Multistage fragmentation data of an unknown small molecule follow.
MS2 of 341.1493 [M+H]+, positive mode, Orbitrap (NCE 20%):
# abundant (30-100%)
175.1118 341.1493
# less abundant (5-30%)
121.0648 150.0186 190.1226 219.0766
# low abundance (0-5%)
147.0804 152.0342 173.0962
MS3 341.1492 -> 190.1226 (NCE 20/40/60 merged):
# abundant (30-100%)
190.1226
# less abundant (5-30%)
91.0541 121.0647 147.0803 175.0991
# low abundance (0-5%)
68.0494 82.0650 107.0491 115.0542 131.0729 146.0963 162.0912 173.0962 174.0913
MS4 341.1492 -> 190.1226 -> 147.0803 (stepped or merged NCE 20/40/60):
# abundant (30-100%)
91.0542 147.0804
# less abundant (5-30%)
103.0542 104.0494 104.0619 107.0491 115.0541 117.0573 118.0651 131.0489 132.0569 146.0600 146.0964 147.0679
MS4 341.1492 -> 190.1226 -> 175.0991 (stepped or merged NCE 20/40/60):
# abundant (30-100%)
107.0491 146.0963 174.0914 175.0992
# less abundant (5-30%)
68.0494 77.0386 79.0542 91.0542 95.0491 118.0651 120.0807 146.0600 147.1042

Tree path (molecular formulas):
C19H21N2O4+ -(C7H5NO3)-> C12H16NO+ -(C2H5N)-> C10H11O+
C19H21N2O4+ -(C7H5NO3)-> C12H16NO+ -(CH3)-> C11H13NO+
Q: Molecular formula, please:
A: C19H20N2O4
Q: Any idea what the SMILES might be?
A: COc1cccc(CC2CCCN2C(=O)c2cncc(C(=O)O)c2)c1
